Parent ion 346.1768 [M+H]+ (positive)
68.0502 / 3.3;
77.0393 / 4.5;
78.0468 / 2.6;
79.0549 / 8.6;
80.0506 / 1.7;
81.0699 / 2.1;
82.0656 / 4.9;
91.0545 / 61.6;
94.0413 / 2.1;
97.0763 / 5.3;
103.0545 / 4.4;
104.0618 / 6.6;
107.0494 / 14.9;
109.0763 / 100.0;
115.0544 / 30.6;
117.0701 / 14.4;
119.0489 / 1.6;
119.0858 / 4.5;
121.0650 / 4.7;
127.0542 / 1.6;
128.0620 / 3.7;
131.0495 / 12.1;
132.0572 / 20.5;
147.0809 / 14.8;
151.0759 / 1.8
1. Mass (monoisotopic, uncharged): 345.1689
2. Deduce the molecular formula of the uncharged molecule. C18H23N3O4
3. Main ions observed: 115.0544 C9H7+; 109.0763 C6H9N2+; 91.0545 C7H7+
4. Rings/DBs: 9
5. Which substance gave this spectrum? 3-[2-(3,5-dimethyl-1H-pyrazol-1-yl)acetamido]-3-(3-methoxyphenyl)butanoic acid
6. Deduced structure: COc1cccc(C(C)(CC(=O)O)NC(=O)Cn2nc(C)cc2C)c1
7. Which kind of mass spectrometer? Bruker timsTOF Pro 2
8. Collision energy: 60 eV
9. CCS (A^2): 184.1
